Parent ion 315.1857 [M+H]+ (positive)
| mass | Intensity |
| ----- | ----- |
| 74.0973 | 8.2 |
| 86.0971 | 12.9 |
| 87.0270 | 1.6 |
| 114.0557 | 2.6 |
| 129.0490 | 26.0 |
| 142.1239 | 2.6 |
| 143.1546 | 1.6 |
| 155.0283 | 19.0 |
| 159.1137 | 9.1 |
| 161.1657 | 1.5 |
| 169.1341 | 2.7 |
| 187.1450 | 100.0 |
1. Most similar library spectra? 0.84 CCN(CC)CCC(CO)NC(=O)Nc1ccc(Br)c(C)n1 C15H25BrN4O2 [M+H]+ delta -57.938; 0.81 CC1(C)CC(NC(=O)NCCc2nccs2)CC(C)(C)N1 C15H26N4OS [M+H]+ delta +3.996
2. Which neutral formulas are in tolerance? C22H22N2 (+0.4 ppm), C14H26N4O2S (+2.5 ppm), C12H28FN2O4P (+4.3 ppm), C16H27ClN2O2 (+7.4 ppm), C15H27N2O3P (+7.9 ppm); 22 CHNOPSFCl formulas within 10 ppm
3. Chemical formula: C14H26N4O2S
4. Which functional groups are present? alcohol, tertiary amine, urea, thiazole
5. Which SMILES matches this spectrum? Cc1sc(NC(=O)NC(CO)CCN(CC)CC)nc1C
6. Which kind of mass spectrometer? Bruker timsTOF Pro 2
7. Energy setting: 40 eV
8. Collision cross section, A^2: 176.2
